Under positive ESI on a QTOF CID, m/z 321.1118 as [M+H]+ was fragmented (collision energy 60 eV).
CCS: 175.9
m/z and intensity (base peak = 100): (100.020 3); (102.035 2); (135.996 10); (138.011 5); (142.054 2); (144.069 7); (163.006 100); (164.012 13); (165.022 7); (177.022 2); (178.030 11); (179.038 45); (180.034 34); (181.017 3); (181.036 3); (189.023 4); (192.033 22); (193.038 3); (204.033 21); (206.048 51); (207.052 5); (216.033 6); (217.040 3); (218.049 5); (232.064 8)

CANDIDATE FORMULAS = C15H17ClN4O2 (+1.6 ppm), C9H21FN2O7S (-2.6 ppm), C13H13FN6O3 (+3.8 ppm), C14H22Cl2N2O2 (-4.1 ppm), C8H11F3N10O (-7.5 ppm); 69 CHNOPSFCl formulas within 10 ppm
FORMULA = C15H17ClN4O2
FRAGMENTS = 192.033 C9H7ClN3+, 189.023 C10H6ClN2+, 180.034 C8H7ClN3+, 165.022 C8H6ClN2+, 163.006 C8H4ClN2+
SMILES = COCC(=O)N1CCN(c2ccc3cc(Cl)cnc3n2)CC1
